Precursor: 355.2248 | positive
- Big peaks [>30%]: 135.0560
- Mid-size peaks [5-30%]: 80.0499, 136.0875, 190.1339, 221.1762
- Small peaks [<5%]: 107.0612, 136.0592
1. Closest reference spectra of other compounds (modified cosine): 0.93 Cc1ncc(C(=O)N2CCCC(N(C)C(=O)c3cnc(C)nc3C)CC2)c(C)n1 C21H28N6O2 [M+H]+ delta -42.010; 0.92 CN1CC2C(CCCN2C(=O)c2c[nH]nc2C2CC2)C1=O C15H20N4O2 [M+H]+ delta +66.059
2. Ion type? [M+H]+
3. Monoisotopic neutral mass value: 354.2168
4. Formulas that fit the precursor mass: C16H27FN6O2 (-1.2 ppm), C19H26N6O (+2.0 ppm), C16H30N6OS (-7.5 ppm); 34 CHNOPSFCl formulas within 10 ppm
5. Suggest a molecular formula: C19H26N6O
6. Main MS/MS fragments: 221.1762 C12H21N4+, 190.1339 C11H16N3+, 136.0875 C7H10N3+, 135.0560 C7H7N2O+, 80.0499 C5H6N+
7. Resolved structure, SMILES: CNc1ccc(C(=O)N(C)C2CCN(c3cc(C)nc(C)n3)CC2)cn1
8. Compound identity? N-[1-(2,6-dimethylpyrimidin-4-yl)piperidin-4-yl]-N-methyl-6-(methylamino)pyridine-3-carboxamide
9. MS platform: Bruker timsTOF Pro 2
10. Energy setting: 40 eV
11. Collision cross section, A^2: 196.7
